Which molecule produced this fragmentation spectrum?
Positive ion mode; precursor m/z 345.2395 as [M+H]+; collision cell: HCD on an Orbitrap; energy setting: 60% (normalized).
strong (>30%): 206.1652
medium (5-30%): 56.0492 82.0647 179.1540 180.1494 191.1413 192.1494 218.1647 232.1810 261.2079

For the [M+H]+ case the neutral comes to 345.2395 - 1.0073 = 344.2322 Da.
For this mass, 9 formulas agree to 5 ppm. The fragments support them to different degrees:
C18H28N6O -0.7 ppm, 100%
C10H30ClFN10 -1.5 ppm, 51%
C13H28F4N6 +3.1 ppm, 18%
C15H29FN6O2 -4.0 ppm, 74%
Formula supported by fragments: C18H28N6O, -0.7 ppm, RDBE 8.
Formulas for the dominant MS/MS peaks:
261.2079 C15H25N4+, loss of C3H4N2O
232.1810 C14H22N3+, loss of C4H7N3O
206.1652 C12H20N3+, loss of C6H9N3O
192.1494 C11H18N3+, loss of C7H11N3O
180.1494 C10H18N3+, loss of C8H11N3O
Pieces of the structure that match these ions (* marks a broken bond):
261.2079 *CN1CCN(c2cc(CC)nc(C(C)(C)C)n2)CC1
232.1810 *CCN(CC*)c1cc(CC)nc(C(C)(C)C)n1
180.1494 *N(*)c1cc(CC)nc(C(C)(C)C)n1
Matched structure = 2-tert-butyl-4-ethyl-6-{4-[(5-methyl-1,3,4-oxadiazol-2-yl)methyl]piperazin-1-yl}pyrimidine, C18H28N6O, CCc1cc(N2CCN(Cc3nnc(C)o3)CC2)nc(C(C)(C)C)n1
